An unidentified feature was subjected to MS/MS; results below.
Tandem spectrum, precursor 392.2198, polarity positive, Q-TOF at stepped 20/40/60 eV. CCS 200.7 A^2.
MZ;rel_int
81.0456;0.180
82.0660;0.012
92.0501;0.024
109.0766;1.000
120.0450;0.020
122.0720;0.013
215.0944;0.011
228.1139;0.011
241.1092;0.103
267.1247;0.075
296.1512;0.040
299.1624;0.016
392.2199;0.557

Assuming [M+H]+, what neutral mass results? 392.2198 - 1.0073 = 391.2125 Da.
The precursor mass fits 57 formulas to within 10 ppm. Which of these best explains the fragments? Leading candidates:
C21H25N7O +1.2 ppm, 100%
C16H25F4N7 +4.5 ppm, 100%
C20H29N3O5 +4.6 ppm, 100%
C18H31F2N3O2S +5.2 ppm, 99%
Equally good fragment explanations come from C21H25N7O and C16H25F4N7. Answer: C21H25N7O, with +1.2 ppm error and RDBE 13.
Peak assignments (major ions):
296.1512 C16H18N5O+, loss of C5H8N2
267.1247 C15H15N4O+, loss of C6H11N3
241.1092 C13H13N4O+, loss of C8H13N3
109.0766 C6H9N2+, loss of C15H17N5O
81.0456 C4H5N2+, loss of C17H21N5O
Solution: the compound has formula C21H25N7O and SMILES CCn1ccnc1CN1CCN(c2ccc(C(=O)Nc3ccccc3)nn2)CC1.
